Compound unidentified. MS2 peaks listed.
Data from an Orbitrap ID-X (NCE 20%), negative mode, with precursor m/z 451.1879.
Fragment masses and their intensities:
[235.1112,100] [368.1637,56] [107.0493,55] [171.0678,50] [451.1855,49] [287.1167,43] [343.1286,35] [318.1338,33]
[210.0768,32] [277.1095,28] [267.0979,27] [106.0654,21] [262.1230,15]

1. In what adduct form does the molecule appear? [M-H]-
2. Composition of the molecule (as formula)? C26H24N6O2
3. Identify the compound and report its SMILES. CC1=C(C(=O)Nc2ccccc2C)C(c2ccccc2OCc2ccccc2)n2nnnc2N1
